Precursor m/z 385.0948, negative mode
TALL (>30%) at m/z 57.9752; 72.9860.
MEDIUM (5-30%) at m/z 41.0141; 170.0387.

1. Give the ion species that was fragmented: [M-H]-
2. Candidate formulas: C13H16ClFN8O3 (+0.7 ppm), C16H17F3N4O2S (-0.9 ppm), C10H16F6N4O5 (-1.1 ppm), C12H23ClN4O6S (-1.6 ppm), C24H13F3N2 (-2.6 ppm); 85 CHNOPSFCl formulas within 5 ppm
3. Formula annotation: C16H17F3N4O2S
4. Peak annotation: 170.0387 C6H8N3OS-, 41.0141 CHN2-
5. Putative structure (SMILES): CC(NC(=O)Nc1nnc(C2CCCO2)s1)c1cccc(C(F)(F)F)c1
6. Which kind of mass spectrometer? Orbitrap ID-X
7. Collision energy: NCE 60
